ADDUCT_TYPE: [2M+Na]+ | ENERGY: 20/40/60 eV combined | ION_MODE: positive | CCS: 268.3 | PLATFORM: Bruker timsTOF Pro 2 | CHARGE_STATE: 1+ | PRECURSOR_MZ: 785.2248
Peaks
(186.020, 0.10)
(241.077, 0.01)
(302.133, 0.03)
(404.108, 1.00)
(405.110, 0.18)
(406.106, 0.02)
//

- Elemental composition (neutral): C17H23N3O3S2
- Formula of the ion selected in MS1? C34H46N6NaO6S4+
- Label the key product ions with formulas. 186.020 C5H9NNaO3S+
- Annotation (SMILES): CC(CS(C)(=O)=O)NC(=O)N1CCC(c2nc3ccccc3s2)CC1
- Which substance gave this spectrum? 4-(1,3-benzothiazol-2-yl)-N-(1-methanesulfonylpropan-2-yl)piperidine-1-carboxamide
